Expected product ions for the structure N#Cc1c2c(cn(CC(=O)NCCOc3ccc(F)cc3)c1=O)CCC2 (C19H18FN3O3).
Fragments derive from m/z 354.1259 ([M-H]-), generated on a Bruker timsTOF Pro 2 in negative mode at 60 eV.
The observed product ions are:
- +++ [30-100%]: 157.0408 [C9H5N2O-]	111.0256 [C6H4FO-]
- ++ [5-30%]: 102.0354 [C7H4N-]
- + [0-5%]: 91.0196	171.0568 [C10H7N2O-]	156.0337
CCS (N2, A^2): 181.2
